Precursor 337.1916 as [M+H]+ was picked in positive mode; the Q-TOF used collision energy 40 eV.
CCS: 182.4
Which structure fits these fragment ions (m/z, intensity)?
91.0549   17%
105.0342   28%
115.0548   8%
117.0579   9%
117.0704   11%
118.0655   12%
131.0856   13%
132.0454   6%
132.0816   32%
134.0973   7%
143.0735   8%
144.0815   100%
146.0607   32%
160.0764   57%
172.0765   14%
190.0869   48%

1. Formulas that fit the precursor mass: C12H26FN6O2P (+1.3 ppm), C21H24N2O2 (+1.6 ppm), C17H20N8 (+9.6 ppm); 31 CHNOPSFCl formulas within 10 ppm
2. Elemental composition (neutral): C21H24N2O2
3. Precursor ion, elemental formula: C21H25N2O2+
4. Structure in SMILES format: c1cccc(C(=O)NCC2CC2c2ccccc2)c1N1CCOCC1
